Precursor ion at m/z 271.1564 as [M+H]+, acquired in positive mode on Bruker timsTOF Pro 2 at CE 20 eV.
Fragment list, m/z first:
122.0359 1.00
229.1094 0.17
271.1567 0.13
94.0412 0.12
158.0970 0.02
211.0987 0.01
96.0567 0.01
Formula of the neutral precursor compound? C15H18N4O
Detected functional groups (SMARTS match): amide, benzene ring
Write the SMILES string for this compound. Cc1cccc(C(C)C)c1NC(=O)c1cnc(N)cn1
